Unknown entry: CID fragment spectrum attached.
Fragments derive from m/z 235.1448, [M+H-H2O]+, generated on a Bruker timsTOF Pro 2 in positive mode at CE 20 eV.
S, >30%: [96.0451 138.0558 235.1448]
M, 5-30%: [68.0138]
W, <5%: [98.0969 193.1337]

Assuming [M+H-H2O]+, what neutral mass results? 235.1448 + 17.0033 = 252.1481 Da.
My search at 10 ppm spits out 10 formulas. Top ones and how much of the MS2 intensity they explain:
C10H21FN2O4 -1.8 ppm, 100%
C13H20N2O3 +2.8 ppm, 100%
C11H25O4P -3.8 ppm, 1%
C8H21ClN6O +6.2 ppm, 74%
C7H21N6O2P +6.9 ppm, 100%
Tied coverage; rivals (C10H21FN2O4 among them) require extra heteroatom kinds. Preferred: C13H20N2O3, +2.8 ppm, RDBE 5.
Peak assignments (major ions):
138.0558 C7H8NO2+, loss of C6H11N
98.0969 C6H12N+, loss of C7H7NO2
96.0451 C5H6NO+, loss of C8H13NO
68.0138 C3H2NO+, loss of C10H17NO
Structural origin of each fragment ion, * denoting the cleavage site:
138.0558 *C(=O)c1c(CC)noc1C
98.0969 *CC1(CN(*)C)CC1
68.0138 *CN(C)C(*)=O
Taken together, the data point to 3-ethyl-N-{[1-(hydroxymethyl)cyclopropyl]methyl}-N,5-dimethyl-1,2-oxazole-4-carboxamide (C13H20N2O3; CCc1noc(C)c1C(=O)N(C)CC1(CO)CC1).
